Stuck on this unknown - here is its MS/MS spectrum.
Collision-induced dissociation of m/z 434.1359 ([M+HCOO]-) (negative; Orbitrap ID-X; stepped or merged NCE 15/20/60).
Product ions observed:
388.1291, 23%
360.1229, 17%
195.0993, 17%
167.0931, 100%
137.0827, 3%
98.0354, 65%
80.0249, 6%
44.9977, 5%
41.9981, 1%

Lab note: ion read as [M+HCOO]-, so M = 434.1359 - 44.9982 = 389.1377 Da.
Accurate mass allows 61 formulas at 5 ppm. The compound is C17H20ClN7O2 (+2.6 ppm, 11 rings plus double bonds).
Candidate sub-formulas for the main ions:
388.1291 C17H19ClN7O2-, loss of formic acid from the adduct (CH2O2)
195.0993 C7H11N6O-, loss of C11H10ClNO3
167.0931 C7H11N4O-, loss of C11H10ClN3O3
The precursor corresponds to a C17H20ClN7O2 species with structure C(=O)(Cn1cnnn1)N1CCN(C(=O)NC2CCc3c(Cl)cccc32)CC1.
